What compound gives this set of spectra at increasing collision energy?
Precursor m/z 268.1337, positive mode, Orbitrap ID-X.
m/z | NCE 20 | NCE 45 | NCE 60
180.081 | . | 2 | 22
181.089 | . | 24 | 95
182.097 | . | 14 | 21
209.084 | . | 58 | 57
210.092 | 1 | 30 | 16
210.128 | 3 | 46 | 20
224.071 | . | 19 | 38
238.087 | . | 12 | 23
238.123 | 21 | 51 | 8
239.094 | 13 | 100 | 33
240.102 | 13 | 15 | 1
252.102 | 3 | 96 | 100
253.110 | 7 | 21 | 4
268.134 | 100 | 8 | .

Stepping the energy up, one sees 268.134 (C17H18NO2+) lose its lead to 252.102 (C16H14NO2+).
ADDUCT	[M+H]+
FRAGMENTS	253.110 C16H15NO2+; 252.102 C16H14NO2+; 240.102 C15H14NO2+; 239.094 C15H13NO2+; 238.123 C16H16NO+; 238.087 C15H12NO2+; 224.071 C14H10NO2+; 210.128 C15H16N+
FORMULA	C17H17NO2
NAME	HLY78
SMILES	CCc1cccc2c1N(C)Cc1cc3c(cc1-2)OCO3
